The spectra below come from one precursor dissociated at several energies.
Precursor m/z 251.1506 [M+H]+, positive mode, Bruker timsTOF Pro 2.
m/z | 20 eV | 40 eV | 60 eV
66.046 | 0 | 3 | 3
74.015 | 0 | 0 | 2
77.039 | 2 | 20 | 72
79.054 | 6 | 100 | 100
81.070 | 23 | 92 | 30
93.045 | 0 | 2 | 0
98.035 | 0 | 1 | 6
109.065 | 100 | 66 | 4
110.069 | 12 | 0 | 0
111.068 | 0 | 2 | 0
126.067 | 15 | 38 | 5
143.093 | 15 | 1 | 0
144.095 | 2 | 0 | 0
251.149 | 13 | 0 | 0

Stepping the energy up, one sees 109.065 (C7H9O+) lose its lead to 79.054 (C6H7+).
1. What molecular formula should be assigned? C12H18N4O2
2. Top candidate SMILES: CC1CC2(C(=O)NCCCc3nc(=O)[nH][nH]3)CC12
